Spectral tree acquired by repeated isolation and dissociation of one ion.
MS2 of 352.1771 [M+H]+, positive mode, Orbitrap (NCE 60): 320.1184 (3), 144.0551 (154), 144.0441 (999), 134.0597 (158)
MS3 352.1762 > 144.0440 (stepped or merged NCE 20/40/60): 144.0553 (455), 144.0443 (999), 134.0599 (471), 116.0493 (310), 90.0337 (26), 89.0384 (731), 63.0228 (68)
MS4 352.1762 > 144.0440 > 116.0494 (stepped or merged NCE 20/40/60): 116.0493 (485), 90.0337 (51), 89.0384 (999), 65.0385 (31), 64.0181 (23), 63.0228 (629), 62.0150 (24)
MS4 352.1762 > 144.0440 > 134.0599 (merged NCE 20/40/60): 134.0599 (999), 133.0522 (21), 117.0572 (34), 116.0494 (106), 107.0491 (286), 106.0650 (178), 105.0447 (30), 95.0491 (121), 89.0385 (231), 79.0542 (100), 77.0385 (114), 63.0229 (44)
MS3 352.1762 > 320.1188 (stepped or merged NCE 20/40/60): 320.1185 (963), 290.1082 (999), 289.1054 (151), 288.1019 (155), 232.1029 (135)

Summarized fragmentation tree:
C19H22N5O2+ -(C10H16N4O)-> C9H6NO+ -(CO)-> C8H6N+
- Based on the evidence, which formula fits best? C19H21N5O2
- Assigned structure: CN(C)c1cncc(OC2CCN(C(=O)c3ccc4[nH]ccc4c3)C2)n1
